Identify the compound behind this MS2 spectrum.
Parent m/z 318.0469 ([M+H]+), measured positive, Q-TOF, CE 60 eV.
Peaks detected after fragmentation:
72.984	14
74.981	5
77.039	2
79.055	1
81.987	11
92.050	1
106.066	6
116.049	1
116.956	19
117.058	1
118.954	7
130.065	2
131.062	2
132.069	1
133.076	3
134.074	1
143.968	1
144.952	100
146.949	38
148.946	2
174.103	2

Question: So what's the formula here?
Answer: C15H12ClN3OS
Question: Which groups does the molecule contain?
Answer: amide, benzene ring, thiophene, pyrazole, aryl chloride
Question: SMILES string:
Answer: Cc1cc(NC(=O)c2sccc2Cl)n(-c2ccccc2)n1
